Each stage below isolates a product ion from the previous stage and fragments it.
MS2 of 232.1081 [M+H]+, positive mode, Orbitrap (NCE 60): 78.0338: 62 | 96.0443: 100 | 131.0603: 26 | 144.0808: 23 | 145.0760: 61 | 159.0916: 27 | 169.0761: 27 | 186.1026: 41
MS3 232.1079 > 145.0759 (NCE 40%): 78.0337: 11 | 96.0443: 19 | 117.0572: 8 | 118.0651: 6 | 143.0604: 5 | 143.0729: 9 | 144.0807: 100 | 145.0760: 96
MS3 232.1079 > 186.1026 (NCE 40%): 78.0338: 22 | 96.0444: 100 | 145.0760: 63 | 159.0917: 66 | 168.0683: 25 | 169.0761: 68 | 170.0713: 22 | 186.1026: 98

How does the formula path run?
C12H14N3O2+ -(CH2O2)-> C11H12N3+
{"formula": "C12H13N3O2", "smiles": "Cc1nn(-c2ccccn2)c(C)c1CC(=O)O"}
